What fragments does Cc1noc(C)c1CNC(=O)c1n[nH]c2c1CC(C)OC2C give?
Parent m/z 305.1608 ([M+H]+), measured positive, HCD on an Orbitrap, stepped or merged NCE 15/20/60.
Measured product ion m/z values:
68.049:806 110.060:999 135.055:228 153.066:165 196.108:469 197.093:486 208.109:289 305.161:144
